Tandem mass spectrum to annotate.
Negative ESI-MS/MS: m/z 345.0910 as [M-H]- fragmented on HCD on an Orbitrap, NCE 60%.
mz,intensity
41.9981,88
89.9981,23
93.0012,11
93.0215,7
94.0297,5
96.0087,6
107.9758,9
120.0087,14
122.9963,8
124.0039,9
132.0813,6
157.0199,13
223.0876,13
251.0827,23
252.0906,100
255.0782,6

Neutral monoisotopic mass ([M-H]-): 345.0910 + 1.0073 = 346.0983 Da
A 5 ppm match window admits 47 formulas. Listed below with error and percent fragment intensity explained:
C12H19ClN6O2S +1.2 ppm, 98%
C17H18N2O4S -1.3 ppm, 100%
C11H19N6O3PS +1.7 ppm, 100%
C10H15FN8O3S +3.2 ppm, 100%
Result: C17H18N2O4S (-1.3 ppm, RDBE 10). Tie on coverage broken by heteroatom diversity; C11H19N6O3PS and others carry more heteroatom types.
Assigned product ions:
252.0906 C15H12N2O2-, loss of C2H5O2S
251.0827 C15H11N2O2-, loss of C2H6O2S
223.0876 C14H11N2O-, loss of C3H6O3S
157.0199 C6H7NO2S-, loss of C11H10NO2
120.0087 C6H2NO2-, loss of C11H15NO2S
89.9981 C5NO-, loss of C12H17NO3S
41.9981 CNO-, loss of C16H17NO3S; cyanate
Fragment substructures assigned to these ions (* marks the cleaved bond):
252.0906 *c1c[nH]c(=O)c(C(=O)N2CCCc3ccccc32)c1
251.0827 *c1c[nH]c(=O)c(C(=O)N2CCCc3ccccc32)c1
120.0087 *C(=O)c1cc(*)c[nH]c1=O
89.9981 *c1c[nH]c(=O)c(*)c1
We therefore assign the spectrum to CCS(=O)(=O)c1c[nH]c(=O)c(C(=O)N2CCCc3ccccc32)c1, a compound of formula C17H18N2O4S.
